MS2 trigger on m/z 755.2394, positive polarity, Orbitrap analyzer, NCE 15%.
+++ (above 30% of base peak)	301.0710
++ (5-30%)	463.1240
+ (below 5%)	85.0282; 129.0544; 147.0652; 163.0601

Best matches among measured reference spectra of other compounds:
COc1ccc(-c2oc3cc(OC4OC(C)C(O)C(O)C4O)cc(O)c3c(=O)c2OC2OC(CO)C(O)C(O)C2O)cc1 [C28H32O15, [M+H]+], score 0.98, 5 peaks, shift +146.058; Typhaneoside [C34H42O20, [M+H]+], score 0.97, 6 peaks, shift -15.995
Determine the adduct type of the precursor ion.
[M+H]+
Best-fit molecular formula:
C34H42O19
Unsaturation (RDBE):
14
Metabolite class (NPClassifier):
Shikimates and Phenylpropanoids; Flavonoids; Flavonols
Which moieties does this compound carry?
phenol, alcohol, methoxy, glycoside, benzene ring
Q: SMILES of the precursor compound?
COc1cc(O)c2c(=O)c(OC3OC(COC4OC(C)C(O)C(OC5OC(C)C(O)C(O)C5O)C4O)C(O)C(O)C3O)c(-c3ccc(O)cc3)oc2c1
Which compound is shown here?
Catharticin
Source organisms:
Rhamnus thymifolius, Rhamnus disperma, Rhamnus cathartica
